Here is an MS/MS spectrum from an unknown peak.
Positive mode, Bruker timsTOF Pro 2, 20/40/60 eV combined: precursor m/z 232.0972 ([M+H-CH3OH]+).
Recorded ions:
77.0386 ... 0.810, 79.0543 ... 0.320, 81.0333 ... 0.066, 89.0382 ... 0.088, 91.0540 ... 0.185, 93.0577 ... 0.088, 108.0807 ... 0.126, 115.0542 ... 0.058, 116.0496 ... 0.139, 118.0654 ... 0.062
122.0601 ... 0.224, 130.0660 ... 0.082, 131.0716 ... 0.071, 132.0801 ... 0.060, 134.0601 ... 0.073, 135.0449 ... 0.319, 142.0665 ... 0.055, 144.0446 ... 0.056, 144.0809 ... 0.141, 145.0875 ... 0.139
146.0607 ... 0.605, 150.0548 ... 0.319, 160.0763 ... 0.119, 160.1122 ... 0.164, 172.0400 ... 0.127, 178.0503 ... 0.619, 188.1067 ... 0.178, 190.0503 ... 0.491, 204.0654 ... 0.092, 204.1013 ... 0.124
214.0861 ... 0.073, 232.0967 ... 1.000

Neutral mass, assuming [M+H-CH3OH]+: 232.0972 + 31.0189 = 263.1161 Da.
Formula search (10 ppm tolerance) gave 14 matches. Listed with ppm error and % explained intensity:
C7H17N7O2S -1.2 ppm, 74%
C14H17NO4 +1.4 ppm, 100%
C9H18ClN5O2 +4.7 ppm, 78%
C8H18N5O3P +5.4 ppm, 96%
C7H14FN7O3 +7.3 ppm, 97%
Candidate C14H17NO4 preferred (+1.4 ppm, RDBE 7); candidates such as C7H14FN7O3 achieve the same coverage only with more heteroatom kinds.
Diagnostic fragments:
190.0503 C10H8NO3+, loss of C3H6
178.0503 C9H8NO3+, loss of C4H6
146.0607 C9H8NO+, loss of C4H6O2
79.0543 C6H7+, loss of C7H7NO3
77.0386 C6H5+, loss of C7H9NO3; phenyl
Substructures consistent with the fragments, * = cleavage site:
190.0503 *C(*)C(=O)Nc1ccc(C(=O)O)c(C)c1
178.0503 *C(=O)Nc1ccc(C(=O)O)c(C)c1
Structure: COC(C(=O)Nc1ccc(C(=O)O)c(C)c1)C1CC1 (C14H17NO4).
